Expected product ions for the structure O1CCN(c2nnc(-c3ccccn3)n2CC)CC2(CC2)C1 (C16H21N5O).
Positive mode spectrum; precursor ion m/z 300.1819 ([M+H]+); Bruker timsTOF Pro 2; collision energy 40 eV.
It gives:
105.0450 6
174.0779 7 C8H8N5+
188.0939 100 C9H10N5+
204.0887 5 C9H10N5O+
216.1250 6 C11H14N5+
228.1242 6 C12H14N5+
244.1199 10 C12H14N5O+
272.1511 14 C14H18N5O+
